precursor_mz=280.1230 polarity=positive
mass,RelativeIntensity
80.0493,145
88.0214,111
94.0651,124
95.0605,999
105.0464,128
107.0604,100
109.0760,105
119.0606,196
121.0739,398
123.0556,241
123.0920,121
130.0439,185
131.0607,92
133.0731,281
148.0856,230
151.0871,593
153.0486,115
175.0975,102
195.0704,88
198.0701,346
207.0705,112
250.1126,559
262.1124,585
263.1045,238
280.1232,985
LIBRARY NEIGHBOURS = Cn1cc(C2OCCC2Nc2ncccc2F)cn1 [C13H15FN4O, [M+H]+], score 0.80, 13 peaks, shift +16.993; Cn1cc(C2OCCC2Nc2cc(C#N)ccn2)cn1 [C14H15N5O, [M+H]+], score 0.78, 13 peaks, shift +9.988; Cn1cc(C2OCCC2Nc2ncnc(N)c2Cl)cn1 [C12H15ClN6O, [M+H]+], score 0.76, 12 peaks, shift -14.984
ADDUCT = [M+H]+
CANDIDATE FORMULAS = C12H17N5OS (+1.2 ppm), C10H19FN3O3P (+3.3 ppm), C9H15F2N5O3 (+5.1 ppm), C13H18N3O2P (+7.4 ppm), C8H17N5O6 (-7.7 ppm); 20 CHNOPSFCl formulas within 10 ppm
FORMULA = C12H17N5OS
PRECURSOR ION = C12H18N5OS+
NEUTRAL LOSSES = H2O (water) to 262.1124; CH2O (formaldehyde) to 250.1126
SMILES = CCc1nsc(NC2CCOC2c2cnn(C)c2)n1
INSTRUMENT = Bruker timsTOF Pro 2
COLLISION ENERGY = 20/40/60 eV combined
CCS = 162.4
